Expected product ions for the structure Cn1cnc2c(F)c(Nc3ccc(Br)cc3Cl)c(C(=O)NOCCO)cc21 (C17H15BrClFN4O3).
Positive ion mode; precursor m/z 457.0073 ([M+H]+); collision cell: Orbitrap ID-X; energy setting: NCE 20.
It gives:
strong (>30%): 301.041 394.971 [C15H10BrClFN4O+] 457.007 [C17H16BrClFN4O3+]
medium (5-30%): 361.009 [C15H11BrFN4O+] 379.959 [C15H9BrClFN3O+]
weak (<5%): 165.069
